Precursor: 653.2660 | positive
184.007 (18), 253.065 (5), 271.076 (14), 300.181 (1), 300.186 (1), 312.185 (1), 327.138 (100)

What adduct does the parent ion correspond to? [2M+H]+
Formula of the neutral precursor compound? C15H22N2O4S
Annotation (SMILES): CC(C)COC1CCN(C(=O)c2ccc(S(N)(=O)=O)cc2)C1
MS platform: Bruker timsTOF Pro 2
Which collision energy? 40 eV
CCS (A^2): 257.8
